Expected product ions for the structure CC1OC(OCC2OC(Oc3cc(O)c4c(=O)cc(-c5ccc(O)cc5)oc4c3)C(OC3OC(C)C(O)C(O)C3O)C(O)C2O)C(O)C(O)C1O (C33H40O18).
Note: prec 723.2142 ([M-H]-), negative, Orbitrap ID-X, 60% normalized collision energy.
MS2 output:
mz = [117.0342,268.0369,269.0447];
intensity = [27,87,999];
